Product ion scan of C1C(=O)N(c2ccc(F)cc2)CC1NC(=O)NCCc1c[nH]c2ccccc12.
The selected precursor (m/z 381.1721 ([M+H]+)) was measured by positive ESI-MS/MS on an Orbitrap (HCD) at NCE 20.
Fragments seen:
- 30-100%: 144.0806 [C10H10N+]	178.0661 [C10H9FNO+]	187.0865 [C11H11N2O+]	195.0927 [C10H12FN2O+]
- 5-30%: 161.1071 [C10H13N2+]	204.1131 [C11H14N3O+]	381.1716 [C21H22FN4O2+]
